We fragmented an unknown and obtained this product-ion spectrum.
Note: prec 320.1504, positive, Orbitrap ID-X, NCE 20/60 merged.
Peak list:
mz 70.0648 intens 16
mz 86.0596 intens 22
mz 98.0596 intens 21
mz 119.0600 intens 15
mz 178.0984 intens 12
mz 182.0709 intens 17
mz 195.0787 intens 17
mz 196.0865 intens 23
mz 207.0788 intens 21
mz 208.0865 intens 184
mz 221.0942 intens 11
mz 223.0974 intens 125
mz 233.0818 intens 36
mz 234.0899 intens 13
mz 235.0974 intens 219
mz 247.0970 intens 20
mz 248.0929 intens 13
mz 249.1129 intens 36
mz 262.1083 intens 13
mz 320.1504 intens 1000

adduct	[M+H]+
formula	C18H17N5O
smiles	Cc1cc(N=CN2CCOCC2)n2c(nc3ccccc32)c1C#N
